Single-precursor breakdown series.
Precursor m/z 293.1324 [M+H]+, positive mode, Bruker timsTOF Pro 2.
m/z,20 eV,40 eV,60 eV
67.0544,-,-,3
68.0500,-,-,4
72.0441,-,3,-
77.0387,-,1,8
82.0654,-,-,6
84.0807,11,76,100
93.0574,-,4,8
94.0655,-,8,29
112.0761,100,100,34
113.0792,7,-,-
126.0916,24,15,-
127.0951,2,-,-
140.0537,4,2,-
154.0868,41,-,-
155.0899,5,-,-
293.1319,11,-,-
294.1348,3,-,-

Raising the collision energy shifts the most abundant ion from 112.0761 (C6H10NO+) to 84.0807 (C5H10N+).
formula	C15H20N2O2S
smiles	CSc1ccccc1NC(=O)C1CCN(C(C)=O)CC1
